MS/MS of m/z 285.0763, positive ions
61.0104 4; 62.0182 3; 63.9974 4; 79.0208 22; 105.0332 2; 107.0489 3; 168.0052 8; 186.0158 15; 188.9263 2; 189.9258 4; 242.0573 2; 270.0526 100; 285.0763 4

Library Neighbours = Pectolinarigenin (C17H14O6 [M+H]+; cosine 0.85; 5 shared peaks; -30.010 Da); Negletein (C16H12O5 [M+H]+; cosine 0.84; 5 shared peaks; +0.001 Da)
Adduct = [M+H]+
Neutral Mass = 284.0685
Formula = C16H12O5
Fragments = 270.0526 C15H10O5+
Np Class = Shikimates and Phenylpropanoids > Flavonoids
Groups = phenol; methoxy; benzene ring
Name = Oroxylin A
Smiles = COc1c(O)cc2oc(-c3ccccc3)cc(=O)c2c1O
Main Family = Lamiaceae
Instrument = Orbitrap ID-X
Collision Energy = NCE 45
